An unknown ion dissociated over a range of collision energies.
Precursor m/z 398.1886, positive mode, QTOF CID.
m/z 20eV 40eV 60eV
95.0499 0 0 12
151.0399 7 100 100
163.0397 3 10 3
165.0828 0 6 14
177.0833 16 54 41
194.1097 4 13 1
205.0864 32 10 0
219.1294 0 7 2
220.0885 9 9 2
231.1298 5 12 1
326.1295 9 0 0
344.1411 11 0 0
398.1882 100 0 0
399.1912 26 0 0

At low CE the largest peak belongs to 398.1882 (C22H25FN3O3+); by high CE, 151.0399 (C8H7O3+) is largest.
What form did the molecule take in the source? [M+H]+. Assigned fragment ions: 344.1411 C18H19FN3O3+; 205.0864 C12H13O3+; 194.1097 C10H13FN3+; 177.0833 C10H10FN2+; 165.0828 C9H10FN2+; 151.0399 C8H7O3+. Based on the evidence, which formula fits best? C22H24FN3O3. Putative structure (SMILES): COc1ccc(C(=O)NCCc2nc3ccc(F)cc3n2C)c(OCC2CC2)c1.
